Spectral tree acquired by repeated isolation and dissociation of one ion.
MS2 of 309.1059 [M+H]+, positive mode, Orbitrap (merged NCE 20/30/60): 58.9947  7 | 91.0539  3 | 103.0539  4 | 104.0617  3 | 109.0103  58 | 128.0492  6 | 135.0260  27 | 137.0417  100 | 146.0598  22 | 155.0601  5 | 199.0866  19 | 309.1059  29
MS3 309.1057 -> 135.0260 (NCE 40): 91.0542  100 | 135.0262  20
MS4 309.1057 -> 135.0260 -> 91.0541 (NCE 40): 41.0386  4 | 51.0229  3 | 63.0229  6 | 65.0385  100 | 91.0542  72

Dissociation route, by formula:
C18H17N2OS+ -(C10H10N2O)-> C8H7S+ -(CS)-> C7H7+
1. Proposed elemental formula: C18H16N2OS
2. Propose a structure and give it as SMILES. O=C(NCCSc1ccccc1)c1ccc2ccccc2n1
